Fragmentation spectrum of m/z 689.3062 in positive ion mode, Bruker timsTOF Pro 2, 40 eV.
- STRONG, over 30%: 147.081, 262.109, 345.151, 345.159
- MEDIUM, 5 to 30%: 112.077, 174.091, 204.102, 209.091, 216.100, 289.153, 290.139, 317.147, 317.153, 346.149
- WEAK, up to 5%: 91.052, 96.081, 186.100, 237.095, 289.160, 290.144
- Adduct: [2M+H]+
- Neutral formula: C17H20N4O4
- Which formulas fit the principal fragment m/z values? 147.081 C10H11O+
- What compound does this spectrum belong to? 1-[(3R,4S)-4-hydroxyoxolan-3-yl]-N-[1-(4-methoxyphenyl)cyclopropyl]-1H-1,2,3-triazole-4-carboxamide
- Can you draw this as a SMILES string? COc1ccc(C2(NC(=O)c3cn(C4COCC4O)nn3)CC2)cc1
